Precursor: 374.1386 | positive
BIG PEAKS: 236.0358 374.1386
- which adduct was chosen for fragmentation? [M+Na]+
- Monoisotopic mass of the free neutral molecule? 351.1504
- Candidate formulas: C18H25NO4S (-3.0 ppm), C15H26FNO5S (-6.2 ppm), C11H22F5N5S (-6.3 ppm); 50 CHNOPSFCl formulas within 10 ppm
- Formula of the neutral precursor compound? C18H25NO4S
- Assign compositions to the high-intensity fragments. 236.0358 C9H11NNaO3S+
- Which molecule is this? 1-cyclopropyl-2-[2-(methoxymethyl)benzenesulfonyl]-7-oxa-2-azaspiro[3.5]nonane
- Assigned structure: COCc1ccccc1S(=O)(=O)N1CC2(CCOCC2)C1C1CC1
- Which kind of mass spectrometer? Bruker timsTOF Pro 2
- Collision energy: stepped 20/40/60 eV
- CCS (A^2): 269.7
